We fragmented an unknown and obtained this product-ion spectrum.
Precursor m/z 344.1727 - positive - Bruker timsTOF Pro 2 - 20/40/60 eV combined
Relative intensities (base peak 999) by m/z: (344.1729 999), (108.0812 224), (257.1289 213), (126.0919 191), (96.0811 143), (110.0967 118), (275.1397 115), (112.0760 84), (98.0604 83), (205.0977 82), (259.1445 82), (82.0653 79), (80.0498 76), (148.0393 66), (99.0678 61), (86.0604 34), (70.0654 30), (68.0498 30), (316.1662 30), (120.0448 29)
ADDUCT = [M+H]+
FRAGMENTS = 257.1289 C15H17N2O2+; 126.0919 C7H12NO+; 108.0812 C7H10N+
FORMULA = C17H21N5O3
RDBE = 10
GROUPS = alcohol; methoxy; tertiary amine; nitrile; benzene ring; pyrrolidine
SMILES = COc1cc(C#N)ccc1OCCN1CCC(O)(Cn2ccnn2)C1
NAME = 4-(2-{3-hydroxy-3-[(1H-1,2,3-triazol-1-yl)methyl]pyrrolidin-1-yl}ethoxy)-3-methoxybenzonitrile
